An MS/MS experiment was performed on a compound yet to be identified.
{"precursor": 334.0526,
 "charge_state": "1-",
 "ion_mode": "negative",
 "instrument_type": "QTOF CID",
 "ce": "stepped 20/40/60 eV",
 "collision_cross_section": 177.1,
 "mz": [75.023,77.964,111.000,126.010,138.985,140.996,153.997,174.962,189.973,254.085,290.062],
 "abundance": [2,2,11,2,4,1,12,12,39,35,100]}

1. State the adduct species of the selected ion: [M-H]-
2. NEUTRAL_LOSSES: CO2 (carbon dioxide) to 290.062
3. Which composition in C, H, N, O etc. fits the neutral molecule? C13H18ClNO5S
4. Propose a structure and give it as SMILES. CC(C)C(C)(O)CNS(=O)(=O)c1ccc(C(=O)O)c(Cl)c1
